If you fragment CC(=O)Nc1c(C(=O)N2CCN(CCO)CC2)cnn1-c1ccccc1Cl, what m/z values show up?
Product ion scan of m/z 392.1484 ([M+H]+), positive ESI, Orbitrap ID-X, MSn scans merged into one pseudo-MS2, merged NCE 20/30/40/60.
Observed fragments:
Product m/z	int	ion
88.076	0.03	C4H10NO+
131.118	0.60	C6H15N2O+
147.055	0.03
153.021	0.05
165.021	0.05
220.027	1.00	C10H7ClN3O+
262.037	0.90	C12H9ClN3O2+
392.148	0.06	C18H23ClN5O3+
